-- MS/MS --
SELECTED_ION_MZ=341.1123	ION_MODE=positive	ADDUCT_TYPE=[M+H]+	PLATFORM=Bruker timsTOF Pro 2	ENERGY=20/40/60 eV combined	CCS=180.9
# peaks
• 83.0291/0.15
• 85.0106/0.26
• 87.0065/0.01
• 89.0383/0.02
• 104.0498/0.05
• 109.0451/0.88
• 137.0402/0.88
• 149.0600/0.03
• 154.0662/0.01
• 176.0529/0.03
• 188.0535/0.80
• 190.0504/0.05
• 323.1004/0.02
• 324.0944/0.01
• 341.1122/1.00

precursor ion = C19H18FN2OS+
fragments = 137.0402 C8H6FO+, 109.0451 C7H6F+, 104.0498 C7H6N+
diagnostic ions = 109.0451 = fluorobenzyl
formula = C19H17FN2OS
smiles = Cc1cc(F)cc(C(=O)NCCc2csc(-c3ccccc3)n2)c1
